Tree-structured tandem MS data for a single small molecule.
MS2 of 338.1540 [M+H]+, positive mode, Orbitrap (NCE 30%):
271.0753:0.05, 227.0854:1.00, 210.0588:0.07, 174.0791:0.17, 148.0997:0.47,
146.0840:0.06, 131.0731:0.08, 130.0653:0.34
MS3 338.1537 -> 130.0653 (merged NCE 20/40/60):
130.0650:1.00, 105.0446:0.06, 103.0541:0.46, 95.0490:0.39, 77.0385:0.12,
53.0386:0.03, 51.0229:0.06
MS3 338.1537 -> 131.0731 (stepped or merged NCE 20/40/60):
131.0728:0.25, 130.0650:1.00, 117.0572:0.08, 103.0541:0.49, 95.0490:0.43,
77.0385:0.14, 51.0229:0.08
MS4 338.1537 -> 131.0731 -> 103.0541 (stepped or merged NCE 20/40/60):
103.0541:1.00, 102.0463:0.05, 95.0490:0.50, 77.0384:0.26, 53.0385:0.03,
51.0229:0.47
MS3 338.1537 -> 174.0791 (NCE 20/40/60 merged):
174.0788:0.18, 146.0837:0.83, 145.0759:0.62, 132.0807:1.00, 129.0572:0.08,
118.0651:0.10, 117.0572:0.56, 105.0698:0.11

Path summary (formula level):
C16H24N3O3S+ -(C7H16N2O3S)-> C9H8N+
C16H24N3O3S+ -(C7H15N2O3S)-> C9H9N+ -(CH2N)-> C8H7+
C16H24N3O3S+ -(C6H14NO2S)-> C10H10N2O+
- Which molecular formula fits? C16H23N3O3S
- Inferred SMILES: c1(NS(C)(=O)=O)cccc2c1CCN(C(=O)NCC1CCC1)C2
